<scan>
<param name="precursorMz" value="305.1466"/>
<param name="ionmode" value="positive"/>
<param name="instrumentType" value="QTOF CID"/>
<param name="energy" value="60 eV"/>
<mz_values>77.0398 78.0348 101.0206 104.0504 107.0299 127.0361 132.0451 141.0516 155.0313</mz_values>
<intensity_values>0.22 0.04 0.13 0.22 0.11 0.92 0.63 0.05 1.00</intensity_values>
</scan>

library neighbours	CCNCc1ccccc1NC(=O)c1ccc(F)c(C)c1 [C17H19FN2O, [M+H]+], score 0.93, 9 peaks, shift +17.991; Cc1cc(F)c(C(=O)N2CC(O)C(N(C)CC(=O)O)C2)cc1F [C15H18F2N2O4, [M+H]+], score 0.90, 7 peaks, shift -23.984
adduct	[M+H]+
neutral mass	304.1387
candidate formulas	C19H22ClF (-0.3 ppm), C8H21FN4O7 (-0.3 ppm), C17H18F2N2O (+2.0 ppm), C7H19F3N8S (-4.0 ppm); 30 CHNOPSFCl formulas within 10 ppm
formula	C17H18F2N2O
fragments	155.0313 C8H5F2O+, 132.0451 C8H6NO+, 127.0361 C7H5F2+
groups	amide, secondary amine, benzene ring, aryl fluoride
smiles	CCNCc1ccccc1NC(=O)c1cc(F)c(C)cc1F
